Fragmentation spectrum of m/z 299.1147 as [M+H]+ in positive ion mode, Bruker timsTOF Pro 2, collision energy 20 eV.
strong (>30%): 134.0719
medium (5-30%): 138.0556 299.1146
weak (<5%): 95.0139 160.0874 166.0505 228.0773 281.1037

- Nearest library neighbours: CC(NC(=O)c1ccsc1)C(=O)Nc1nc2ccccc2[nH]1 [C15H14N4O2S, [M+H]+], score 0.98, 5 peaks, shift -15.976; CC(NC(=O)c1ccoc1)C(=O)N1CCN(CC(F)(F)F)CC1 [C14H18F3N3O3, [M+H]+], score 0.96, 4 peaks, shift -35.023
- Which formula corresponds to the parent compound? C15H14N4O3
- Structural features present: amide, benzene ring, furan, imidazole
- Putative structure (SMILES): CC(NC(=O)c1ccoc1)C(=O)Nc1nc2ccccc2[nH]1
- Title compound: N-(1H-1,3-benzodiazol-2-yl)-2-[(furan-3-yl)formamido]propanamide
